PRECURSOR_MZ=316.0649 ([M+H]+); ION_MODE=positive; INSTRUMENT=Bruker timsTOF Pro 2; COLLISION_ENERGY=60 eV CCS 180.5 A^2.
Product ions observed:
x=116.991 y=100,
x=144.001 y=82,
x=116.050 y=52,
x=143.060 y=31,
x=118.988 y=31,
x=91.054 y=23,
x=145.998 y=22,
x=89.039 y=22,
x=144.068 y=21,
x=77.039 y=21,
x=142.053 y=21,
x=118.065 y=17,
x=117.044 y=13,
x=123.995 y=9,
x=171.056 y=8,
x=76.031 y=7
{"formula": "C16H11ClFN3O", "groups": "amide, benzene ring, pyrazole, aryl fluoride, aryl chloride", "smiles": "O=C(Nc1ccc(Cl)cc1F)c1ccc(-n2cccn2)cc1"}
